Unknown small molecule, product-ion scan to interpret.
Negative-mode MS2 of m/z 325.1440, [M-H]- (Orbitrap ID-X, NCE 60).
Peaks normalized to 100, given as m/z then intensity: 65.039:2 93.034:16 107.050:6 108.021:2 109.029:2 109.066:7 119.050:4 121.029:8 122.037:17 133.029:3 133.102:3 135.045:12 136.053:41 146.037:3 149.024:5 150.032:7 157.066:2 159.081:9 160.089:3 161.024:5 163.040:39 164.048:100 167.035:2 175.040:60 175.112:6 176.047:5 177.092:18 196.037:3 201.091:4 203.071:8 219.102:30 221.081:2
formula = C20H22O4
smiles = CC(C)=CCc1c(O)ccc(C(=O)CCc2ccc(O)cc2)c1O
name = 1-[2,4-dihydroxy-3-(3-methylbut-2-en-1-yl)phenyl]-3-(4-hydroxyphenyl)propan-1-one
